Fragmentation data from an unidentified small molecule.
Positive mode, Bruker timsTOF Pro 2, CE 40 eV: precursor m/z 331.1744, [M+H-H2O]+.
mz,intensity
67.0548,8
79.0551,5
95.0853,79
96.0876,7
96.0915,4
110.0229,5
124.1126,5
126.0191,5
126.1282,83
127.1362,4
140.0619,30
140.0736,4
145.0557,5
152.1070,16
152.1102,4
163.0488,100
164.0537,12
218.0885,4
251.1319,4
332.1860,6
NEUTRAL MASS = 348.1773
FRAGMENTS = 163.0488 C6H6F3N2+, 152.1070 C9H14NO+, 140.0619 C6H7FN3+, 127.1362 C8H17N+, 126.1282 C8H16N+, 124.1126 C8H14N+, 95.0853 C7H11+, 67.0548 C5H7+
FORMULA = C15H23F3N4O2
GROUPS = alcohol, urea, pyrazole, trifluoromethyl
SMILES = CN(CC1CCCCC1O)C(=O)NCc1cn(C)nc1C(F)(F)F
